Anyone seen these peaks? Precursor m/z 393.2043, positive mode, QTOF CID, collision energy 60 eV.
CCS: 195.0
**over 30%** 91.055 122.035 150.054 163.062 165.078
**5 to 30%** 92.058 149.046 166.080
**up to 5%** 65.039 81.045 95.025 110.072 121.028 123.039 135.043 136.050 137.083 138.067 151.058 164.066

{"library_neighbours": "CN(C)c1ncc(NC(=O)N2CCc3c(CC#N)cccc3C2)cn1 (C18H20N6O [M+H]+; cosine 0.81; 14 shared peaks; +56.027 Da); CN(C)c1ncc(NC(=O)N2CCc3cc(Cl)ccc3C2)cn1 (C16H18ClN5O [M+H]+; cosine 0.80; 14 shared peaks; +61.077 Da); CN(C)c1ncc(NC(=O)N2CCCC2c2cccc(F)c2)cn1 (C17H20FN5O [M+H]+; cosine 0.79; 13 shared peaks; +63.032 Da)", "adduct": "[M+H]+", "formula": "C21H24N6O2", "smiles": "CN(C)c1ncc(NC(=O)C2CCOC2c2cnn(Cc3ccccc3)c2)cn1"}
